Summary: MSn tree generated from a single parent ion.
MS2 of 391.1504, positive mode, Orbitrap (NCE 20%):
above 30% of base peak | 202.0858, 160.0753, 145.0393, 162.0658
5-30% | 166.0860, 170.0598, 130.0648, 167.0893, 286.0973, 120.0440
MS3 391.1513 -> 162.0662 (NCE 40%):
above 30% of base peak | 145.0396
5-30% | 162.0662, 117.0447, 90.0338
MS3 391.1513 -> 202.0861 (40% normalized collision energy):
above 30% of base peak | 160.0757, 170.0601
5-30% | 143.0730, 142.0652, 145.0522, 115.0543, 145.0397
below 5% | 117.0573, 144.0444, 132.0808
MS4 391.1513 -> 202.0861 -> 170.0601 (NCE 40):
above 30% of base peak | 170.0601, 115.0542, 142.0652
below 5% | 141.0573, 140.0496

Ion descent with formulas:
C20H19N6O3+ -(C8H7N5O)-> C12H12NO2+ -(CH4O)-> C11H8NO+
- Ion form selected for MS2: [M+H]+
- What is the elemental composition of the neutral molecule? C20H18N6O3
- What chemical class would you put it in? Benzenoids / Benzene and substituted derivatives
- Best-matching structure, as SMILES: COC(=O)C(Cc1c[nH]c2ccccc12)NC(=O)c1ccccc1-n1cnnn1
